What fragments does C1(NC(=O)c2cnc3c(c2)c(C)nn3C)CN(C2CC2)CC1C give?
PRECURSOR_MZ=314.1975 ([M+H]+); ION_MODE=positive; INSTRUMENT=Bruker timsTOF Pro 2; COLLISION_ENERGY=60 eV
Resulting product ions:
174.067 ... 58
146.072 ... 100
131.048 ... 10
120.059 ... 9
119.061 ... 31
118.041 ... 10
105.045 ... 18
94.066 ... 7
92.050 ... 15
78.034 ... 12
